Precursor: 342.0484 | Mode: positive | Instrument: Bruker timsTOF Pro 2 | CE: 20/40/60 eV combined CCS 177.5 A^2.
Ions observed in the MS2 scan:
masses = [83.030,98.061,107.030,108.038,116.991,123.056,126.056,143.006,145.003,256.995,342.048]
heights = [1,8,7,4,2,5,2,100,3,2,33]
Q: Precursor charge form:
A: [M+H]+
Q: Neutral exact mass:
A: 341.0401
Q: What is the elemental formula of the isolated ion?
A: C14H14ClFN3O2S+
Q: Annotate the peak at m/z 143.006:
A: C7H5ClF+
Q: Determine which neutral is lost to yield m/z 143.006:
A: C7H9N3O2S
Q: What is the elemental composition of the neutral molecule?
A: C14H13ClFN3O2S
Q: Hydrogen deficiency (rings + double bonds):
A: 9
Q: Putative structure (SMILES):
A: S(Cc1cc(Cl)ccc1F)c1nnc(CN2CCCC2=O)o1
